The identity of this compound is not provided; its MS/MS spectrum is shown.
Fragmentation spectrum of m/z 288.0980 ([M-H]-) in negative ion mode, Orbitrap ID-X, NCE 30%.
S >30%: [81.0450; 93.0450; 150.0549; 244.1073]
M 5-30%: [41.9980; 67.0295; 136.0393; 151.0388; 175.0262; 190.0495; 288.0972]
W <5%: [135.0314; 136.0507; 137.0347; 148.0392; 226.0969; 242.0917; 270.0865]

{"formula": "C14H15N3O4", "smiles": "COc1ccc(C(=O)NC(Cc2cnc[nH]2)C(=O)O)cc1"}
